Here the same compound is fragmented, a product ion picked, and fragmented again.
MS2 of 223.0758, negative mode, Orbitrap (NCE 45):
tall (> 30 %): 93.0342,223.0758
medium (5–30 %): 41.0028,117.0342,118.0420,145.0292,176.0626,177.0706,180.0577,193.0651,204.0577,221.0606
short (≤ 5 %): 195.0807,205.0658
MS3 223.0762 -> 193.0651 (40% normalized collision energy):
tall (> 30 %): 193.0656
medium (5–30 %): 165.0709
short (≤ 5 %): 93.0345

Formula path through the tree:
C15H11O2- -(CH2O)-> C14H9O-
Which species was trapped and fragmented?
[M-H]-
MolecularFormula:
C15H12O2
What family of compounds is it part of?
Linear 1,3-diarylpropanoids / Chalcones and dihydrochalcones
Proposed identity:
4-Hydroxychalcone
Structure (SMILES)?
O=C(C=Cc1ccc(O)cc1)c1ccccc1
